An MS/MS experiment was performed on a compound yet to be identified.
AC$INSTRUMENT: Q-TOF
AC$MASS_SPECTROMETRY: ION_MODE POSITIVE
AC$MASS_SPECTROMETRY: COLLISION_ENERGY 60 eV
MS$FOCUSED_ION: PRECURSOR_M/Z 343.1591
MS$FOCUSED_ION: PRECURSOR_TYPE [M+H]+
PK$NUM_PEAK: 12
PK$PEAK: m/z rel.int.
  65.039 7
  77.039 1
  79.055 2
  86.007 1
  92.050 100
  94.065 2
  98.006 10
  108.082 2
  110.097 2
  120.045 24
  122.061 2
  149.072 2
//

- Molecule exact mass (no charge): 342.1514
- Which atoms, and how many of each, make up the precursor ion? C18H23N4OS+
- Exercise: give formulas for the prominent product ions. 120.045 C7H6NO+, 98.006 C4H4NS+, 92.050 C6H6N+, 65.039 C5H5+
- State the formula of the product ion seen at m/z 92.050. C6H6N+
- Going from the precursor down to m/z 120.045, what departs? C11H17N3S
- Provide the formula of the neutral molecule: C18H22N4OS
- rdbe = 10
- Substructures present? amide, secondary amine, pyridine, piperidine, thiazole
- Identify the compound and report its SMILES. Cc1cncc(C(=O)N(Cc2nccs2)C2CC23CCNCC3)c1
